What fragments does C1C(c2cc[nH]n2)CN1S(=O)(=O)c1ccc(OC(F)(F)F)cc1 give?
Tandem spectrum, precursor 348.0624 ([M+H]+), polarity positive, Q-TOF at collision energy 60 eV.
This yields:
74.0156 10
75.0233 22 C6H3+
79.0423 6
80.0503 15
81.0450 7 C4H5N2+
92.0261 5
93.0452 7 C5H5N2+
94.0530 8 C5H6N2+
95.0297 100
95.0609 55 C5H7N2+
105.0452 8 C6H5N2+
107.0610 21
122.0719 6
123.0360 5
161.0218 13 C7H4F3O+
189.0276 10
